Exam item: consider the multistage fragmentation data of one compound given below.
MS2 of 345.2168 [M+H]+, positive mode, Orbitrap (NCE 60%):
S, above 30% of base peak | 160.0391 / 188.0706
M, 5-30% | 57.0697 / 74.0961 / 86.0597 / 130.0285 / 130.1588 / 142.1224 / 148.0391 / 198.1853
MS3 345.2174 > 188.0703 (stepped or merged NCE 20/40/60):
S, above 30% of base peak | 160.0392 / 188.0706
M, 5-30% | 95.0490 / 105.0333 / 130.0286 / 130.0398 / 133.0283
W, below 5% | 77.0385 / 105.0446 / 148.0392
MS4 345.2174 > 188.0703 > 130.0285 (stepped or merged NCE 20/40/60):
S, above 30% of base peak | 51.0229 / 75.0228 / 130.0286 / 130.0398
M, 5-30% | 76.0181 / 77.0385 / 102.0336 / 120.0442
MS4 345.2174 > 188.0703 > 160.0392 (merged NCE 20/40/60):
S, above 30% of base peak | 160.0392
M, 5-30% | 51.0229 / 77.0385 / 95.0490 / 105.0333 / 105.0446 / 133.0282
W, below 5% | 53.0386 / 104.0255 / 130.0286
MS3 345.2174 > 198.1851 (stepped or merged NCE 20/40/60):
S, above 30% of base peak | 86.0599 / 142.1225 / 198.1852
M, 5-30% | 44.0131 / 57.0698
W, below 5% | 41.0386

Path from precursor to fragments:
C20H29N2O3+ -(C9H19NO)-> C11H10NO2+ -(C3H6O)-> C8H4NO+
C20H29N2O3+ -(C9H19NO)-> C11H10NO2+ -(C2H4)-> C9H6NO2+
C20H29N2O3+ -(C8H5NO2)-> C12H24NO+
Top-ranked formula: C20H28N2O3. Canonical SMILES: N(CC(C)C)(CC(C)C)C(=O)CCCN1C(=O)c2ccccc2C1=O.
